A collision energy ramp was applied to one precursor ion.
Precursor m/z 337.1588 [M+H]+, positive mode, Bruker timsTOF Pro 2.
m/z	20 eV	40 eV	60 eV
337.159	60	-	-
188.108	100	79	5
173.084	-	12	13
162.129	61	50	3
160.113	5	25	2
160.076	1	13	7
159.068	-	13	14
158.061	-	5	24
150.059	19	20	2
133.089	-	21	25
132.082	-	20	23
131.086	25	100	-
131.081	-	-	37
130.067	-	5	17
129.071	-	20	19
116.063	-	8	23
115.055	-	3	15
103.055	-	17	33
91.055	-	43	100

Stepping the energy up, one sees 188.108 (C12H14NO+) lose its lead to 91.055 (C7H7+).
{"formula": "C17H24N2O3S", "smiles": "CN(CC1(c2ccccc2)CC1)C(=O)NCC1CCCS1(=O)=O"}
